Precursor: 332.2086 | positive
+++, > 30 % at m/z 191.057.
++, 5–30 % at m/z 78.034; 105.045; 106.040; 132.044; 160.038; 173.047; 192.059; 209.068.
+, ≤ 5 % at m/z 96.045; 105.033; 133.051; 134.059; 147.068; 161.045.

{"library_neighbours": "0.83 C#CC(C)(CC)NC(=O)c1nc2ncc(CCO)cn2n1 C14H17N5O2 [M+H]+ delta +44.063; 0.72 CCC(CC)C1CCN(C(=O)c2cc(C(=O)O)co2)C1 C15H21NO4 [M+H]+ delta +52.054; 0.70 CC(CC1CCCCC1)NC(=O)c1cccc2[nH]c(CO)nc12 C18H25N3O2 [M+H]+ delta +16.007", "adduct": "[M+H]+", "formula": "C17H25N5O2", "fragments": "191.057 C8H7N4O2+, 173.047 C8H5N4O+, 78.034 C5H4N+", "smiles": "CCC(NC(=O)c1nc2ncc(CCO)cn2n1)C1CCCCC1", "instrument": "Bruker timsTOF Pro 2", "collision_energy": "60 eV", "ccs": "191.3"}
